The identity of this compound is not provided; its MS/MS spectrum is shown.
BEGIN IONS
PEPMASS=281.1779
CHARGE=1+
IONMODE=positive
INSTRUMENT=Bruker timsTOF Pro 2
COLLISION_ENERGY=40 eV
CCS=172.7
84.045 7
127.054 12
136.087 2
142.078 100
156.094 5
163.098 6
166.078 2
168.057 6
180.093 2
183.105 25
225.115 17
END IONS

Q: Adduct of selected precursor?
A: [M+H]+
Q: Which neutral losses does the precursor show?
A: C4H8 (butene) to 225.115
Q: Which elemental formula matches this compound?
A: C14H21FN4O
Q: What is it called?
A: 1-tert-butyl-4-[(6-ethyl-5-fluoropyrimidin-4-yl)amino]pyrrolidin-2-one
Q: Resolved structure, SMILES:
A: CCc1ncnc(NC2CC(=O)N(C(C)(C)C)C2)c1F
